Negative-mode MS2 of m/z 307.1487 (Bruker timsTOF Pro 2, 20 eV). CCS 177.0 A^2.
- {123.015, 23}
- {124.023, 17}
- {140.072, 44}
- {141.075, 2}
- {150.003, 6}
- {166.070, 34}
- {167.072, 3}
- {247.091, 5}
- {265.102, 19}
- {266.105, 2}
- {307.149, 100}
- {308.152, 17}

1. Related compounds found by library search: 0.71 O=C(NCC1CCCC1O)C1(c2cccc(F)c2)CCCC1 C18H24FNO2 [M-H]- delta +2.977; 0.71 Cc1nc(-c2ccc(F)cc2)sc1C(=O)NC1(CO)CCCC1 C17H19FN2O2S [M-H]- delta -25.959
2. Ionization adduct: [M-H]-
3. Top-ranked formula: C16H24N2O2S
4. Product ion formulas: 265.102 C13H17N2O2S-, 166.070 C9H12NS-, 140.072 C7H10NO2-, 124.023 C6H6NS-, 123.015 C6H5NS-
5. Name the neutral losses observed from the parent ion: C3H6 (propene) to 265.102
6. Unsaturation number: 6
7. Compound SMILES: CC(C)Sc1ccccc1NC(=O)CNC(=O)C(C)(C)C
